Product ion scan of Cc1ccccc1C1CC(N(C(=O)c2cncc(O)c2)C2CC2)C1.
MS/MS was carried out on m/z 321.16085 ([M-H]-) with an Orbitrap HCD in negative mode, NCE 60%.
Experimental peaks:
203.08192 53 C11H11N2O2-
175.05061 52 C9H7N2O2-
174.04282 54 C9H6N2O2-
173.03502 17 C9H5N2O2-
161.03502 74 C8H5N2O2-
160.04056 17
160.02710 57 C8H4N2O2-
147.01932 38 C7H3N2O2-
145.04019 24 C8H5N2O-
134.06058 62 C8H8NO-
132.04489 27
124.03982 16 C6H6NO2-
120.04495 46
119.02451 22 C6H3N2O-
109.01643 22
107.03715 16 C6H5NO-
106.02936 26 C6H4NO-
94.02930 60 C5H4NO-
93.02149 100 C5H3NO-
41.99806 23 CNO-
